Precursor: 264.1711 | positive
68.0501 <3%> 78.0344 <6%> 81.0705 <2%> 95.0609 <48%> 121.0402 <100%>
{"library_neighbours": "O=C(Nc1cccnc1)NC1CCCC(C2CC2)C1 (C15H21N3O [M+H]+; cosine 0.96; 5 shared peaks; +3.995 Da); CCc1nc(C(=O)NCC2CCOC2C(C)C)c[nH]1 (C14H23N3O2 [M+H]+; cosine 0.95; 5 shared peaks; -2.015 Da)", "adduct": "[M+H]+", "candidate_formulas": "C14H21N3O2 (+1.7 ppm), C9H22ClN7 (+4.9 ppm), C13H26ClNO2 (-5.3 ppm); 7 CHNOPSFCl formulas within 10 ppm", "formula": "C14H21N3O2", "groups": "urea; pyridine", "smiles": "CCOC1CC(NC(=O)Nc2cccnc2)C1(C)C", "instrument": "Bruker timsTOF Pro 2", "collision_energy": "40 eV", "ccs": "172.5"}
